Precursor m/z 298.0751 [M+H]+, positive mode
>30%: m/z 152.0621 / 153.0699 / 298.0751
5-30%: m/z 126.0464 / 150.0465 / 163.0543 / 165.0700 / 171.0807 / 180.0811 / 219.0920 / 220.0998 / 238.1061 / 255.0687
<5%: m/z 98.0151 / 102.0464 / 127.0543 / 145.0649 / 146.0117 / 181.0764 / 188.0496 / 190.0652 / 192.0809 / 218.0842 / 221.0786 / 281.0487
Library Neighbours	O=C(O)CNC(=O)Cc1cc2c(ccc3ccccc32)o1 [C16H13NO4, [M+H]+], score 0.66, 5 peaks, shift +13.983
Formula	C16H12ClN3O
Fragments	281.0487 C16H10ClN2O+; 255.0687 C15H12ClN2+; 220.0998 C15H12N2+; 219.0920 C15H11N2+; 153.0699 C12H9+; 152.0621 C12H8+
Smiles	Nc1nc(=O)n(-c2cccc(-c3ccccc3)c2)cc1Cl
Instrument	Orbitrap ID-X, MSn scans merged into one pseudo-MS2
Collision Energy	NCE 20/40/60 merged
